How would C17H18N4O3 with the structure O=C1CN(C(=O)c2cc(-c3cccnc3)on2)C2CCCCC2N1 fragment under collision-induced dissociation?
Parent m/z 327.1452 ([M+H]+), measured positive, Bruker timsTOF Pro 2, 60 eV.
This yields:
147.0561 36 C8H7N2O+
129.0441 10 C8H5N2+
106.0289 17 C6H4NO+
105.0456 8 C6H5N2+
101.0343 14 C3H5N2O2+
98.0967 100 C6H12N+
81.0698 83 C6H9+
80.0494 13 C5H6N+
79.0542 48 C6H7+
79.0418 24 C5H5N+
78.0335 28 C5H4N+
77.0379 11 C6H5+
Collision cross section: 192.5
